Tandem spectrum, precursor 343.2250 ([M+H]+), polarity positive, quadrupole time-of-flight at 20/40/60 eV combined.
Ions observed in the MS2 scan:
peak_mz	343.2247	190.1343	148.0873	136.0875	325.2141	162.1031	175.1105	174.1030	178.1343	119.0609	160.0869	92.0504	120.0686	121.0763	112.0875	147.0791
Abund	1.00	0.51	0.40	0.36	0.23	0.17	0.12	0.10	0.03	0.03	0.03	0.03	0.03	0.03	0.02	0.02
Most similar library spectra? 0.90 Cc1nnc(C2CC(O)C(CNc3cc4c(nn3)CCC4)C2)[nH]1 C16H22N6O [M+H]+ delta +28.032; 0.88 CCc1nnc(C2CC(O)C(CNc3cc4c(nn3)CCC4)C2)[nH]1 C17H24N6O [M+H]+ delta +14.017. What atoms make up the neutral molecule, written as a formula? C18H26N6O. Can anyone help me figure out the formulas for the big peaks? 325.2141 C18H25N6+, 190.1343 C11H16N3+, 178.1343 C10H16N3+, 174.1030 C10H12N3+, 162.1031 C9H12N3+, 148.0873 C8H10N3+, 136.0875 C7H10N3+, 119.0609 C7H7N2+. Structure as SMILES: CC(C)c1nnc(C2CC(O)C(CNc3cc4c(nn3)CCC4)C2)[nH]1.
